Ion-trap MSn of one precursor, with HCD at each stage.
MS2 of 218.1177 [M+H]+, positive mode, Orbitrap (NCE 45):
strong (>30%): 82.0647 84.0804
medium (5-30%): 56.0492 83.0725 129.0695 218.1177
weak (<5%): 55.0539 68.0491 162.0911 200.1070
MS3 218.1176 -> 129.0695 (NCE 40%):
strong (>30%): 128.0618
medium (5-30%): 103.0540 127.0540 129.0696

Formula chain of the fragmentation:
C13H16NO2+ -(C3H7NO2)-> C10H9+
formula	C13H15NO2
class	Organoheterocyclic compounds > Indolizidines
smiles	C1C2C=CC3=CC(=O)OC13C1CCCCN21
